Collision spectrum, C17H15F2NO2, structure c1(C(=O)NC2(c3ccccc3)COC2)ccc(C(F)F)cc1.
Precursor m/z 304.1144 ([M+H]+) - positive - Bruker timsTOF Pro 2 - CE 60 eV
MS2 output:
77.040	11
79.055	3
91.055	2
101.021	9
103.056	8
105.071	4
107.030	8
115.055	5
127.036	100	C7H5F2+
154.047	6	C8H6F2N+
155.034	13
Collision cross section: 170.2
